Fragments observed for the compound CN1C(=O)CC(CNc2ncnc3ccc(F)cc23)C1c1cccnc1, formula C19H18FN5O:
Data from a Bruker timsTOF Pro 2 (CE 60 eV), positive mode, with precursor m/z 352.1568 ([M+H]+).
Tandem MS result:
# 5-30%
186.060 [C11H7FN2+]; 92.050
# >30%
176.063 [C9H7FN3+]; 147.036 [C8H4FN2+]; 149.052 [C8H6FN2+]; 118.066 [C8H8N+]; 117.058; 130.066
CCS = 182.0
